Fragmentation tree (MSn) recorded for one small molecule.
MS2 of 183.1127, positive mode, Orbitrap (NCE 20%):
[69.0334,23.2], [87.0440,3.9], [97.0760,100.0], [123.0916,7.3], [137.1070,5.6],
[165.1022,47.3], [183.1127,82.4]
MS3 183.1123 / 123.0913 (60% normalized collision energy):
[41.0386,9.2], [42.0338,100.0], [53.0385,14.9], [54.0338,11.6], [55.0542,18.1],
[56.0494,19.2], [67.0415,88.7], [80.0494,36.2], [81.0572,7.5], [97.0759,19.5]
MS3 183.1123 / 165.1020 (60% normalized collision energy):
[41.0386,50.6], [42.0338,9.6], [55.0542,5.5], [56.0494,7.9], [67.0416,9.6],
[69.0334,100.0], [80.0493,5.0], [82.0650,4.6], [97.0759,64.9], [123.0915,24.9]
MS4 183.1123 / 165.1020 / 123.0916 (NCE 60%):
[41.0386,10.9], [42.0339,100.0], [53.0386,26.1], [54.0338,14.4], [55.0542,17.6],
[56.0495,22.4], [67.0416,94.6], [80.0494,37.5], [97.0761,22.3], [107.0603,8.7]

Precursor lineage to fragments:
C9H15N2O2+, minus C2H4O2 gives C7H11N2+
C9H15N2O2+, minus H2O gives C9H13N2O+, minus C2H2O gives C7H11N2+
Which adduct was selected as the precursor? [M+H]+. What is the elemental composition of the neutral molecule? C9H14N2O2. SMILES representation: Cc1cc(C)n(C(C)CC(=O)O)n1.
